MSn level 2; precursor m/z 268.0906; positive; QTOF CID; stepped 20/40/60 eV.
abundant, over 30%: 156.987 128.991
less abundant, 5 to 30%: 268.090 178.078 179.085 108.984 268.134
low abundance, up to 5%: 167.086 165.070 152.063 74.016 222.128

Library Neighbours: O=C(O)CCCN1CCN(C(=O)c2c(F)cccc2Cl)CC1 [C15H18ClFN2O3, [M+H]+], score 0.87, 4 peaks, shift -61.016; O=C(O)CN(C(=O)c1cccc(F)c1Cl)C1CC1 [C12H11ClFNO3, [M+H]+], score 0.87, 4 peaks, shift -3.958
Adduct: [M+H-H2O]+
Neutral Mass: 285.0932
Candidate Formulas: C14H17ClFNO2 (+2.5 ppm), C10H10F3N7 (-3.8 ppm), C17H16ClNO (+6.5 ppm), C17H13F2NO (-9.2 ppm); 30 CHNOPSFCl formulas within 10 ppm
Formula: C14H17ClFNO2
Precursor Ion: C14H16ClFNO+
Smiles: C(C)(C)(O)C1CCCN1C(=O)c1ccc(F)c(Cl)c1
